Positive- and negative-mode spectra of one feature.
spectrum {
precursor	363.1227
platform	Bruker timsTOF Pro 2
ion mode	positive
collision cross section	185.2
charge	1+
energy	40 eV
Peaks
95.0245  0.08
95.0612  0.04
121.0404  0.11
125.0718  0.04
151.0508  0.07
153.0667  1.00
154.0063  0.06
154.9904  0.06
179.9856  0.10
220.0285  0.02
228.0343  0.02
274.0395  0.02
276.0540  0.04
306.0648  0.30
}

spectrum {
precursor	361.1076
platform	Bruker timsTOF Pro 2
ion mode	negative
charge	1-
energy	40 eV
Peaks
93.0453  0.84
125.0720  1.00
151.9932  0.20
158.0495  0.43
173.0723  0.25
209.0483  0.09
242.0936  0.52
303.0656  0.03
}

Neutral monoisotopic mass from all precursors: 362.1154 from 363.1227 as [M+H]+; 362.1149 from 361.1076 as [M-H]-.
Formula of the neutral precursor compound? C17H19ClN4O3
Assign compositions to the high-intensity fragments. from the [M-H]- precursor, 242.0936 C13H12N3O2-; 209.0483 C10H10ClN2O-; 173.0723 C10H9N2O-; 125.0720 C6H9N2O-; 93.0453 C5H5N2-
Write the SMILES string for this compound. COCCn1cc(C(=O)Nc2ccc(Cl)c(C(=O)NC3CC3)c2)cn1
Molecule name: N-[4-chloro-3-(cyclopropylcarbamoyl)phenyl]-1-(2-methoxyethyl)-1H-pyrazole-4-carboxamide
